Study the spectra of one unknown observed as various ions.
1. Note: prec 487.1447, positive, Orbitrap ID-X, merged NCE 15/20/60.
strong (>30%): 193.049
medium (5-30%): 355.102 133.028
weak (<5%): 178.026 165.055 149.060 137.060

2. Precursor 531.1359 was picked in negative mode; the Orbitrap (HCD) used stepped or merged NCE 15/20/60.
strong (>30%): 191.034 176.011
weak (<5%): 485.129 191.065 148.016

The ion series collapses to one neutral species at 486.1374 from 487.1447 as [M+H]+; 486.1377 from 531.1359 as [M+HCOO]-.
Q: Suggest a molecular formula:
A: C21H26O13
Q: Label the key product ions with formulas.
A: from the [M+H]+ precursor, 355.102 C16H19O9+, 193.049 C10H9O4+, 178.026 C9H6O4+, 133.028 C8H5O2+
Q: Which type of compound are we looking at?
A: Phenylpropanoids and polyketides / Coumarins and derivatives
Q: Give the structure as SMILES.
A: COc1cc2ccc(=O)oc2cc1OC1OC(COC2OCC(O)C(O)C2O)C(O)C(O)C1O
Q: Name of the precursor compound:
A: Fabiatrin
